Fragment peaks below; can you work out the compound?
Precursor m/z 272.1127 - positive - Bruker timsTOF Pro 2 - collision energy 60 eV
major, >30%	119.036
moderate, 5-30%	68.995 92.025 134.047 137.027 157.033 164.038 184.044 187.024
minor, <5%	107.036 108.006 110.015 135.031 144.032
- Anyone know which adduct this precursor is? [M+H]+
- what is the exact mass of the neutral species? 271.1045
- The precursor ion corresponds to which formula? C11H13F3N5+
- Which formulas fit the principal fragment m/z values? 187.024 C6H2F3N4+; 119.036 C5H3N4+; 68.995 CF3+
- Ion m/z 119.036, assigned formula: C5H3N4+
- From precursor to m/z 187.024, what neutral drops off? C5H11N
- Top-ranked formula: C11H12F3N5
- Ring/double-bond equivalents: 7
- Structure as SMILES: FC(F)(F)c1nc(NC2CCCC2)c2nc[nH]c2n1
